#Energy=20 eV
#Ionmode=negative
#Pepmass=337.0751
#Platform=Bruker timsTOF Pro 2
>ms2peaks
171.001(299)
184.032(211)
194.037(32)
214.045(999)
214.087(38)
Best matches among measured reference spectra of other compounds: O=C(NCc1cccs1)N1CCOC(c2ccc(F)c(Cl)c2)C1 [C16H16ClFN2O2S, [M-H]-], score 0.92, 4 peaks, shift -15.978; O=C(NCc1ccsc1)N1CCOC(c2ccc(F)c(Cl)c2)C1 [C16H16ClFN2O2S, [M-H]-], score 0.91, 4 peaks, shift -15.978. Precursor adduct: [M-H]-. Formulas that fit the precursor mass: C16H16ClFN2O3 (-2.9 ppm), C17H20ClO3P (-4.4 ppm), C13H15F4N2O2P (+4.9 ppm), C10H8F2N10O2 (+7.1 ppm), C12H14N6O4S (+7.8 ppm); 100 CHNOPSFCl formulas within 10 ppm. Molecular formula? C16H16ClFN2O3. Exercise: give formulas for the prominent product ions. 214.045 C10H10ClFNO-; 194.037 C10H9ClNO-; 184.032 C9H8ClFN-. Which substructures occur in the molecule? urea, benzene ring, morpholine, furan, aryl fluoride, aryl chloride. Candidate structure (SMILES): O=C(NCc1ccco1)N1CCOC(c2ccc(F)c(Cl)c2)C1.
